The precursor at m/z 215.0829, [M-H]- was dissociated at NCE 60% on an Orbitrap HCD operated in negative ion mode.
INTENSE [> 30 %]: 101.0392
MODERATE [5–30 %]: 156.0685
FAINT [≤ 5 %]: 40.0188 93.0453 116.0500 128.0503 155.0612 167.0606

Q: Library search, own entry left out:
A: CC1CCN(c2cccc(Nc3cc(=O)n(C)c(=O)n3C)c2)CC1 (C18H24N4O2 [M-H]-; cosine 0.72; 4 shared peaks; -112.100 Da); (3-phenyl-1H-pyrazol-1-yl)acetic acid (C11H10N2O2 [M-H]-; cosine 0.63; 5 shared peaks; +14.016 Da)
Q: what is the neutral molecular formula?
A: C12H12N2O2
Q: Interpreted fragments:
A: 156.0685 C10H8N2-
Q: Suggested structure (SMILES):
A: Cc1nn(CC(=O)O)cc1-c1ccccc1
Q: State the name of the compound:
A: 2-(3-methyl-4-phenyl-1H-pyrazol-1-yl)acetic acid
